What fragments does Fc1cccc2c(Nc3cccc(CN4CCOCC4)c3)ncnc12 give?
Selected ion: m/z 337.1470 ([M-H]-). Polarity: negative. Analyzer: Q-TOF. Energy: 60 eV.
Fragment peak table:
250.0781 (999), 251.0857 (685), 249.0706 (355), 248.0659 (29), 162.0472 (28), 142.0424 (26)
